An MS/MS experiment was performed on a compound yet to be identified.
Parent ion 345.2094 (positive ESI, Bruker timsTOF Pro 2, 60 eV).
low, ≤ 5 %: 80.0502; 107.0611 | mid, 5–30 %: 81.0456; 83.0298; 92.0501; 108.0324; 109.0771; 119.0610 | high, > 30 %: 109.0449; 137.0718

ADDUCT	[M+H]+
FORMULA	C19H25FN4O
SMILES	CCCc1[nH]ncc1C(=O)N1CCCN(Cc2ccc(F)cc2)CC1
